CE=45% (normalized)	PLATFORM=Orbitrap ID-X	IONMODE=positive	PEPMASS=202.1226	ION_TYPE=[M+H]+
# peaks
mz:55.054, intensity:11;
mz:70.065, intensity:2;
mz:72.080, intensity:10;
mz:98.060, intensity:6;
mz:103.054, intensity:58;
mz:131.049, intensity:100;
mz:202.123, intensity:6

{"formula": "C13H15NO", "smiles": "O=C(C=Cc1ccccc1)N1CCCC1", "name": "1-Cinnamoylpyrrolidine"}
